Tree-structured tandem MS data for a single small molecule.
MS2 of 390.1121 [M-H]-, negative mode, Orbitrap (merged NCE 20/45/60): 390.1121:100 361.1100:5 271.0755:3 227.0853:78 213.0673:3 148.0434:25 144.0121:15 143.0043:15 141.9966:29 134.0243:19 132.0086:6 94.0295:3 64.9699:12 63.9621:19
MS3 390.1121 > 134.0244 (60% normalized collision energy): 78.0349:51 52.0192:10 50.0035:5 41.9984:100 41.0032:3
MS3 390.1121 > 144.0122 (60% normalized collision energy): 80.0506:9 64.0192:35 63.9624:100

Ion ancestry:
C18H20N3O5S- -(C11H16N2O3S)-> C7H4NO2-
C18H20N3O5S- -(C13H14N2O3)-> C5H6NO2S-
Q: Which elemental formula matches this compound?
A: C18H21N3O5S
Q: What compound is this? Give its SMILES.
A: Cn1cc(S(=O)(=O)N2CCCCC2)cc1C(=O)Nc1ccc2c(c1)OCO2
